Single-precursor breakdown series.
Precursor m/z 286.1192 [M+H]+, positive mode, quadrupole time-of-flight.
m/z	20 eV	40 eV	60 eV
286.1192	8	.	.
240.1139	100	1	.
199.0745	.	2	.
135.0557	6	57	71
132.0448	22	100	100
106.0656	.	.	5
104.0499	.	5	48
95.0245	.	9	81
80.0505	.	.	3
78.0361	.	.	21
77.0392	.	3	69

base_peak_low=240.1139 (C14H14N3O+); base_peak_high=132.0448 (C8H6NO+)
Exercise: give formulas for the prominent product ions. 240.1139 C14H14N3O+; 135.0557 C7H7N2O+; 132.0448 C8H6NO+; 104.0499 C7H6N+; 95.0245 C4H3N2O+; 78.0361 C5H4N+; 77.0392 C6H5+. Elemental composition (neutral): C15H15N3O3. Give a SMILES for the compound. O=C(O)Cc1cccc(NC(=O)c2cnn(C3CC3)c2)c1.
